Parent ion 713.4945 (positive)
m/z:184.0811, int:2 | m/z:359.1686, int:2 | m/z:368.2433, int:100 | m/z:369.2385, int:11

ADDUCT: [2M+Na]+
NEUTRAL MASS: 345.2529
FORMULA: C19H31N5O
INSTRUMENT: Bruker timsTOF Pro 2
COLLISION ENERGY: 40 eV
CCS: 269.5
